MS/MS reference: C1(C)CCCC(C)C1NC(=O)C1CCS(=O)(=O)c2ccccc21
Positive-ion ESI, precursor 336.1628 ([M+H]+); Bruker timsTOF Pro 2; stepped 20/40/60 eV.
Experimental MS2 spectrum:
minor (0-5%): 69.0705 [C5H9+]
intermediate (5-30%): 163.0221 [C9H7OS+] 151.0222 [C8H7OS+] 135.0273 [C8H7S+] 134.0196 [C8H6S+] 117.0704 [C9H9+] 115.0550 [C9H7+] 111.1176 [C8H15+] 91.0549 [C7H7+]
dominant (30-100%): 336.1636 [C18H26NO3S+] 226.0541 [C10H12NO3S+] 209.0275 [C10H9O3S+] 181.0327 [C9H9O2S+] 116.0629 [C9H8+]
